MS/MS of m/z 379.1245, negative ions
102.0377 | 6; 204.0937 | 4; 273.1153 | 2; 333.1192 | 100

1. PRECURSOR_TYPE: [M+HCOO]-
2. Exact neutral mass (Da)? 334.1264
3. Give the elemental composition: C16H19FN4OS
4. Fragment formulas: 333.1192 C16H18FN4OS-, 204.0937 C11H11FN3-, 102.0377 C4H8NS-
5. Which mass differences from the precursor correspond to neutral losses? CH2O2 (formic acid from the adduct) to 333.1192
6. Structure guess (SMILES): Cc1cc(C)n(-c2ccc(NC(=O)N3CCSCC3)cc2F)n1
7. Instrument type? Orbitrap ID-X
8. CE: 15% (normalized)
